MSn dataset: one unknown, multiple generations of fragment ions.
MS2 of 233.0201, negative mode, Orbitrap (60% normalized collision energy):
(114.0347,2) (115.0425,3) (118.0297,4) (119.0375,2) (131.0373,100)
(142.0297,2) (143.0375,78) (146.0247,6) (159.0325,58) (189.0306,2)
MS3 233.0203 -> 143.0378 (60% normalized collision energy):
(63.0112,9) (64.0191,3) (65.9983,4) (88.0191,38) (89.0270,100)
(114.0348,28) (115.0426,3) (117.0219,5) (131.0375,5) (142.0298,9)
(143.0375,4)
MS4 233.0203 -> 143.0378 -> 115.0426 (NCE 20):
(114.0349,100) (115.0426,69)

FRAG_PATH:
C10H5N2O5- -(CNO4)-> C9H5NO- -(CO)-> C8H5N-
{"adduct": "[M-H]-", "formula": "C10H6N2O5", "class": "Quinolines and derivatives / Quinoline carboxylic acids", "smiles": "O=C(O)c1c[nH]c2c([N+](=O)[O-])cccc2c1=O"}
